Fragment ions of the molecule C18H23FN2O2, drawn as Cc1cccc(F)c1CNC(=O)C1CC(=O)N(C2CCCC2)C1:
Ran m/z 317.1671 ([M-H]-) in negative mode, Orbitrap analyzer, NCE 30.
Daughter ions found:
44.998 22
98.024 31 C4H4NO2-
145.053 42 C9H7NO-
146.060 100 C9H8NO-
195.113 35 C10H15N2O2-
200.071 14 C12H10NO2-
270.151 14
